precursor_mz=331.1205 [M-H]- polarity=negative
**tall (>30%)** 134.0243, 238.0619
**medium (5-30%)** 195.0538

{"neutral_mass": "332.1273", "formula": "C19H16N4O2", "fragments": "238.0619 C13H8N3O2-, 134.0243 C7H4NO2-", "rdbe": "14", "smiles": "Cn1cc(C#N)cc1C(=O)Nc1cccc(OCc2ccncc2)c1", "instrument": "Bruker timsTOF Pro 2", "collision_energy": "40 eV", "ccs": "194.5"}
